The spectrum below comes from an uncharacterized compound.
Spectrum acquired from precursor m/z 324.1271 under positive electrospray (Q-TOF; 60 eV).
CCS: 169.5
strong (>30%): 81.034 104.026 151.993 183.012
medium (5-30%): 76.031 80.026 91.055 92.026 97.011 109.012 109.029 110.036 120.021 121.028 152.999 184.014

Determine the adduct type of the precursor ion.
[M+H]+
Q: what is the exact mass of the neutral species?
323.1191
The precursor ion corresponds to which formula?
C16H22NO4S+
Interpreted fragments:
183.012 C8H7O3S+; 151.993 C7H4O2S+; 104.026 C7H4O+
The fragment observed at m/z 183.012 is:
C8H7O3S+
Precursor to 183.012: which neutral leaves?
C8H15NO
Which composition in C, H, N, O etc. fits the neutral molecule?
C16H21NO4S
Rings/DBs:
7
Please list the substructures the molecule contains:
amide, benzene ring, pyrrolidine
SMILES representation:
CS(=O)(=O)c1ccccc1C(=O)N1CCC2(CCCOC2)C1
